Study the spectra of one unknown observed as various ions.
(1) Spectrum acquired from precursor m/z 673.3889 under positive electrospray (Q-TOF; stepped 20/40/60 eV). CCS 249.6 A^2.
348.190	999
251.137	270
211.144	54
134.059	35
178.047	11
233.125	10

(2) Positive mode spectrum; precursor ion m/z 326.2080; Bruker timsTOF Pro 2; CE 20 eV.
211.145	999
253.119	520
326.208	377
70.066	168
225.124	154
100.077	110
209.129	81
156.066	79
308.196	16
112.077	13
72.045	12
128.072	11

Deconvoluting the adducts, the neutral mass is 325.1998 from 673.3889 as [2M+Na]+; 325.2007 from 326.2080 as [M+H]+.
{"formula": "C16H27N3O4", "fragments": "from the [M+H]+ precursor, 253.119 C12H17N2O4+; 225.124 C11H17N2O3+; 211.145 C11H19N2O2+; 100.077 C5H10NO+; 70.066 C4H8N+", "smiles": "CCN(CC)C(=O)N1CCCC(C(=O)N(CC(=O)O)C2CC2)C1", "name": "2-{N-cyclopropyl-1-[1-(diethylcarbamoyl)piperidin-3-yl]formamido}acetic acid"}
